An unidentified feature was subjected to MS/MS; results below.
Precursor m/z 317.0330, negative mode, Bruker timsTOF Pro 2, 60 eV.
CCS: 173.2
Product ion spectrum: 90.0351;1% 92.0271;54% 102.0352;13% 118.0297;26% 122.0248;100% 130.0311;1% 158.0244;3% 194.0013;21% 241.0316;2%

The [M-H]- assignment implies a neutral mass of 317.0330 + 1.0073 = 318.0403 Da.
Accurate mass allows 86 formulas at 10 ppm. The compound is C15H11ClN2O4 (-1.4 ppm, 11 rings plus double bonds).
Given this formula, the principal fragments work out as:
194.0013 C9H5ClNO2-, loss of C6H5NO2
158.0244 C9H4NO2-, loss of C6H6ClNO2
122.0248 C6H4NO2-, loss of C9H6ClNO2
118.0297 C7H4NO-, loss of C8H6ClNO3
102.0352 C7H4N-, loss of C8H6ClNO4
Observed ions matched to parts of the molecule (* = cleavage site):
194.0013 *C(=O)Nc1cc(Cl)cc2c1OCC2
158.0244 *C(=O)Nc1cc(*)cc2c1OCC2
122.0248 *c1ccc([N+](=O)[O-])cc1
118.0297 *NC(=O)c1ccc(*)cc1
Everything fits O=C(Nc1cc(Cl)cc2c1OCC2)c1ccc([N+](=O)[O-])cc1, a C15H11ClN2O4 molecule.
